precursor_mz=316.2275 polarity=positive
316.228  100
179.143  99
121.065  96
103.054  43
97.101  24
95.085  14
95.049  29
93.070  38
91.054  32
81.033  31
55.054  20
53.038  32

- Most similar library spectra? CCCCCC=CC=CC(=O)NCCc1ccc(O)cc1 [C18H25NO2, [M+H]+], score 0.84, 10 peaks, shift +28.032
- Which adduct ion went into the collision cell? [M+H]+
- What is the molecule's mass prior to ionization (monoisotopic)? 315.2198
- Formula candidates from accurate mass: C13H29N7S (-0.9 ppm), C20H29NO2 (+1.3 ppm), C10H27F2N7O2 (+2.5 ppm), C15H30ClN5 (+4.0 ppm); 5 CHNOPSFCl formulas within 5 ppm
- Molecular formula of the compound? C20H29NO2
- Classification: Phenols / 1-hydroxy-2-unsubstituted benzenoids
- What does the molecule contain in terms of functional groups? amide, phenol, benzene ring
- Compound: (2E,4E)-N-[2-(4-hydroxyphenyl)ethyl]dodeca-2,4-dienamide
- SMILES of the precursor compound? CCCCCCCC=CC=CC(=O)NCCc1ccc(O)cc1
- Instrument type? Orbitrap ID-X
- Collision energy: NCE 20/30/60 merged
